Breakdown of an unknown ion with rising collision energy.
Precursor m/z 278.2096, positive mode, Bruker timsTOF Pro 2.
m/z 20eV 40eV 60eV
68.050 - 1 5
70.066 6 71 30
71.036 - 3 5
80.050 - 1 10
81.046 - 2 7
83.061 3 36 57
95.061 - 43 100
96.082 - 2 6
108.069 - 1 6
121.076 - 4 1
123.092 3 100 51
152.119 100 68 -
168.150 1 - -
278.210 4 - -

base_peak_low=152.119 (C8H14N3+); base_peak_high=95.061 (C5H7N2+)
Question: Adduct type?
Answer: [M+H]+
Question: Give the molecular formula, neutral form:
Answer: C13H23N7
Question: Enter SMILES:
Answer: CC(Cn1cc(C)cn1)NCc1nnnn1CCCC
Question: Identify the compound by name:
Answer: [(1-butyl-1H-1,2,3,4-tetrazol-5-yl)methyl][1-(4-methyl-1H-pyrazol-1-yl)propan-2-yl]amine
